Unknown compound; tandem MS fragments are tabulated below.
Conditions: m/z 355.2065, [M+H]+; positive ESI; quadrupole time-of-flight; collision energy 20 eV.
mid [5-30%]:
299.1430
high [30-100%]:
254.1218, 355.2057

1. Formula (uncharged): C18H30N2O3S
2. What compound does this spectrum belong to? N-tert-butyl-2-{[2-(2,5-dimethylbenzenesulfonyl)ethyl](ethyl)amino}acetamide
3. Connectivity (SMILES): CCN(CCS(=O)(=O)c1cc(C)ccc1C)CC(=O)NC(C)(C)C
